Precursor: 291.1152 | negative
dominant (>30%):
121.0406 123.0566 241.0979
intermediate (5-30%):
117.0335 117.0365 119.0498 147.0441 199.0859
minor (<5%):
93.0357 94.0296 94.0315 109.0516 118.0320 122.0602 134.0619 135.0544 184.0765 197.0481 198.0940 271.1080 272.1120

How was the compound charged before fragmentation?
[M-H]-
Molecular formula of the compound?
C15H17FN2O3
Functional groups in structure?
amide; lactam; benzene ring; aryl fluoride
Proposed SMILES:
O=C1CC(C(=O)NC2(c3ccccc3F)COC2)CCN1
What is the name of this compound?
N-[3-(2-fluorophenyl)oxetan-3-yl]-2-oxopiperidine-4-carboxamide
Instrument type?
Bruker timsTOF Pro 2
Which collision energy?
20/40/60 eV combined
CCS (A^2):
166.6
